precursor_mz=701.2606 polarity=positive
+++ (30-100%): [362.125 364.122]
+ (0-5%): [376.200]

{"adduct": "[2M+Na]+", "formula": "C16H22ClN3O3", "instrument": "Bruker timsTOF Pro 2", "collision_energy": "20 eV", "ccs": "252.0"}
